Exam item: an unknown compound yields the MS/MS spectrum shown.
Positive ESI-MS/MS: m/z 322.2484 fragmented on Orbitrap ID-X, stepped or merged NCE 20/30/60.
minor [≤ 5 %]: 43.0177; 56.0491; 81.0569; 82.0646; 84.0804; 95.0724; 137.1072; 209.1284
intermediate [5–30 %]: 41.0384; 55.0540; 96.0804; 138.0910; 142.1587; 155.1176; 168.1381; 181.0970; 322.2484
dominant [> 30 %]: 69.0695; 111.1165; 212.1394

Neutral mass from [M+H]+: 322.2484 - 1.0073 = 321.2411 Da.
4 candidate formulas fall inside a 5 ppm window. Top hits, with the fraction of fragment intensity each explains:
C18H31N3O2 -1.6 ppm, 100%
C11H28FN9O +3.2 ppm, 82%
C11H31N9S -3.7 ppm, 85%
For C18H31N3O2, m/z 155.1176 corresponds to C8H15N2O+; C11H31N9S offers no such fragment.
C18H31N3O2 is favoured by the fragmentation data (-1.6 ppm; RDBE 5).
Reading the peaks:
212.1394 C10H18N3O2+, loss of C8H14
155.1176 C8H15N2O+, loss of C10H17NO
111.1165 C8H15+, loss of C10H17N3O2
69.0695 C5H9+, loss of C13H23N3O2
55.0540 C4H7+, loss of C14H25N3O2
Bond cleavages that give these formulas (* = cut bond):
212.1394 *N(C)C(=O)NCC(C)c1c(C)noc1C
155.1176 *NCC(C)c1c(C)noc1C
111.1165 *C1CCC(C)(C)CC1
Conclusion: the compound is Cc1noc(C)c1C(C)CNC(=O)N(C)C1CCC(C)(C)CC1, formula C18H31N3O2.
